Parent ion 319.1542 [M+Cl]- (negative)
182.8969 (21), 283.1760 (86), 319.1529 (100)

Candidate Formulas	C13H24N4O3 (-0.1 ppm), C11H26F2N4S (+0.6 ppm), C8H25ClN8O (+2.9 ppm), C10H25FN4O4 (-4.2 ppm)
Formula	C13H24N4O3
Class	Carboxylic acids and derivatives / Amino acids, peptides, and analogues
Groups	amide, secondary amine, pyrrolidine
Smiles	CC(C)CC(NC(=O)C1CCCN1)C(=O)NCC(N)=O
Name	Melanostatin
Instrument	Orbitrap ID-X
Collision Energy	15% (normalized)
